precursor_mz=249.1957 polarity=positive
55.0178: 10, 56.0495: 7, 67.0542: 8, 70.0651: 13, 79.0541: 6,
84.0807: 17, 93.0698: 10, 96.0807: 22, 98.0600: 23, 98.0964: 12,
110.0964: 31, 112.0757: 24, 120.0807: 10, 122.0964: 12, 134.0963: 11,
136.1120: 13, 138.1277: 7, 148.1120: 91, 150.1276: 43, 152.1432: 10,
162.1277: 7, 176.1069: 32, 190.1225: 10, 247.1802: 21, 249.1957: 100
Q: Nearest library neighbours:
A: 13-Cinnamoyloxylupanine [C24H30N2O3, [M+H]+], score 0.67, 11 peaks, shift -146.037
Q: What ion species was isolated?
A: [M+H]+
Q: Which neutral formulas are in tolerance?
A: C15H24N2O (-1.8 ppm), C8H21FN8 (+4.4 ppm)
Q: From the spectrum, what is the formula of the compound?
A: C15H24N2O
Q: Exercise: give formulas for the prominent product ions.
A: 176.1069 C11H14NO+, 150.1276 C10H16N+, 148.1120 C10H14N+, 112.0757 C6H10NO+, 110.0964 C7H12N+, 98.0600 C5H8NO+, 96.0807 C6H10N+, 84.0807 C5H10N+
Q: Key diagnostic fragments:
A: 84.0807 = tetrahydropyridinium (piperidine type)
Q: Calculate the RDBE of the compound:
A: 5
Q: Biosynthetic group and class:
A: Alkaloids / Lysine alkaloids
Q: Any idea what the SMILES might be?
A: O=C1CCCC2C3CCCN4CCCC(CN12)C34
Q: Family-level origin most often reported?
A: Fabaceae
Q: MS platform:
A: Orbitrap ID-X
Q: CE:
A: NCE 60
